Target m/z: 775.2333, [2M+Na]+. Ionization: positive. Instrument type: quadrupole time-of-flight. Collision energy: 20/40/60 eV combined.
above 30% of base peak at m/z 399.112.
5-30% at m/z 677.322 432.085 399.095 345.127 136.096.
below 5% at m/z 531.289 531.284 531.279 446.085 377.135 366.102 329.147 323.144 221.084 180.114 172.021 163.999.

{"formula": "C17H20N4O4S", "smiles": "CCn1cc(C2OCCC2NS(=O)(=O)Cc2noc3ccccc23)cn1"}
